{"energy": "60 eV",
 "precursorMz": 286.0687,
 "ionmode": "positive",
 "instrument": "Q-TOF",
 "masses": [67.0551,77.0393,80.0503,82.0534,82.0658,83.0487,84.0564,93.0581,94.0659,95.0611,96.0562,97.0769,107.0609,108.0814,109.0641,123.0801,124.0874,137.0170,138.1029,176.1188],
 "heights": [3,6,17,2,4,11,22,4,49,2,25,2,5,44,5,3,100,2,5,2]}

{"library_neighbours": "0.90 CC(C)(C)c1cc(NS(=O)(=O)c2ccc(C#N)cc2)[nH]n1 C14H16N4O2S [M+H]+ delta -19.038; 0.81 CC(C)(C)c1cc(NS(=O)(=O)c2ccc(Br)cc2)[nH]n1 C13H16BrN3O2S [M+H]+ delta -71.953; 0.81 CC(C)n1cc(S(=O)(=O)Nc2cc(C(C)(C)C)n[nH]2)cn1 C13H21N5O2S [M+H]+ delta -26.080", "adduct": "[M+H]+", "formula": "C11H15N3O2S2", "fragments": "124.0874 C6H10N3+, 108.0814 C7H10N+, 94.0659 C6H8N+", "smiles": "CC(C)(C)c1cc(NS(=O)(=O)c2cccs2)[nH]n1", "name": "N-(3-tert-butyl-1H-pyrazol-5-yl)thiophene-2-sulfonamide"}
